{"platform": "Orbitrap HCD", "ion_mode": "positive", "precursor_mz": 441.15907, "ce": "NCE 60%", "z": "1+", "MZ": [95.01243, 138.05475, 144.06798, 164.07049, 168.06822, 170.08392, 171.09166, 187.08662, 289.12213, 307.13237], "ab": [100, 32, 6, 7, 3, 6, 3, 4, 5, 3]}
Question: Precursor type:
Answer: [M+H]+
Question: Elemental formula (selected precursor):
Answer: C22H25N4O4S+
Question: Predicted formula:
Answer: C22H24N4O4S
Question: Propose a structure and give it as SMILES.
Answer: O=C(c1ccco1)N1CCN(c2ccc3cc(S(=O)(=O)N4CCCC4)ccc3n2)CC1
Question: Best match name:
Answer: 2-[4-(FURAN-2-CARBONYL)PIPERAZIN-1-YL]-6-(PYRROLIDINE-1-SULFONYL)QUINOLINE
